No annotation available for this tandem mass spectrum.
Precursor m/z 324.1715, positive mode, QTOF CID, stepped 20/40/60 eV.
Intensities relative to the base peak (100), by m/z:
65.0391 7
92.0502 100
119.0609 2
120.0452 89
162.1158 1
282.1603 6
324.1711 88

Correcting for [M+H]+, the parent compound comes out at 324.1715 - 1.0073 = 323.1642 Da.
formula_candidates=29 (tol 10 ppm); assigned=C19H21N3O2; error=+2.6 ppm; rdbe=11
Sub-formulas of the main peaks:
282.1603 C17H20N3O+, loss of ketene (C2H2O)
120.0452 C7H6NO+, loss of C12H16N2O
92.0502 C6H6N+, loss of C13H16N2O2
The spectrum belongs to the C19H21N3O2 compound CC(=O)N1CC(C)CN(C(=O)c2cccnc2C)c2ccccc21.
